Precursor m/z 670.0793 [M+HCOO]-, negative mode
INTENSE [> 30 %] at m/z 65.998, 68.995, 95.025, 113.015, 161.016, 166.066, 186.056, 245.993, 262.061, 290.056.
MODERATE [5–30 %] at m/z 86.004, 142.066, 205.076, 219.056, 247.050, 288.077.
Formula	C26H17ClF9N3O3
Fragments	166.066 C12H8N-, 142.066 C10H8N-, 113.015 C4H2FN2O-, 95.025 C4H3N2O-, 86.004 C3HFNO-, 68.995 CF3-, 65.998 C3NO-
Class	Naphthalenecarboxylic acids and derivatives
Smiles	O=C(CNC(=O)c1ccc(C2=NOC(c3cc(Cl)cc(C(F)(F)F)c3)(C(F)(F)F)C2)c2ccccc12)NCC(F)(F)F
Name	Afoxolaner
Instrument	Orbitrap ID-X
Collision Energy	NCE 60
